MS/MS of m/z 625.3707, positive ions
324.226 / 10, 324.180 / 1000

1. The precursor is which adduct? [2M+Na]+
2. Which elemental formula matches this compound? C16H23N5O
3. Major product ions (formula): 324.180 C16H23N5NaO+
4. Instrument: Bruker timsTOF Pro 2
5. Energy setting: 40 eV
6. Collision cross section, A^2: 264.2
